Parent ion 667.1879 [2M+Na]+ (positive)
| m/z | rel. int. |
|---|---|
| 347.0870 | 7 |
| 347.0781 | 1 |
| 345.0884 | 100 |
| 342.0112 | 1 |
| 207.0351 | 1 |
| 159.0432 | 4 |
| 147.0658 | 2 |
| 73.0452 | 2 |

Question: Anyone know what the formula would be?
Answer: C15H18N2O4S
Question: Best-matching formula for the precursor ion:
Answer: C30H36N4NaO8S2+
Question: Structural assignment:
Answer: COc1cccc(CNc2ccc(S(C)(=O)=O)nc2)c1OC
Question: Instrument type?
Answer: Bruker timsTOF Pro 2
Question: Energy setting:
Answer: 60 eV
Question: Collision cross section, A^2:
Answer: 236.6
